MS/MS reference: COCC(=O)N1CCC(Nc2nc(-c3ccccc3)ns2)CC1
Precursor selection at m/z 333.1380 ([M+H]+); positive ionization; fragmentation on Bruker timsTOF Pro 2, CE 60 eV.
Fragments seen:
80.0503 92 C5H6N+
82.0653 123 C5H8N+
84.0812 202 C5H10N+
96.0817 432 C6H10N+
98.0965 294 C6H12N+
103.0428 151
104.0497 890 C7H6N+
136.0221 999
Ion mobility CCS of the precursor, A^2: 172.2
